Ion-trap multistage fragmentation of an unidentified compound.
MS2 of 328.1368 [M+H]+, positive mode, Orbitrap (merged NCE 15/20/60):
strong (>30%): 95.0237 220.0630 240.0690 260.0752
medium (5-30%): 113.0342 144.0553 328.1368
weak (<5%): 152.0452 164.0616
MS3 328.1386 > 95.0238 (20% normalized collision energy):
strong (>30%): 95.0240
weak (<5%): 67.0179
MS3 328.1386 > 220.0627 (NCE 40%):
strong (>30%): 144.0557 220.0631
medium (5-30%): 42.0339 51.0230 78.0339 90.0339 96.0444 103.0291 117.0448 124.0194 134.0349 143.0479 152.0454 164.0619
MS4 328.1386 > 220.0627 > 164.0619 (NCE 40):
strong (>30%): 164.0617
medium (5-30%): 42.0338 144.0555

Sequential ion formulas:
C14H17F3N5O+ -(C10H14F3N3)-> C4H3N2O+
C14H17F3N5O+ -(C5H10F2)-> C9H7FN5O+ -(CN2O)-> C8H7FN3+
Identify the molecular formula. C14H16F3N5O. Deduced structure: Cn1cc(NC(=O)c2ccnn2C2CCCC2)c(C(F)(F)F)n1.
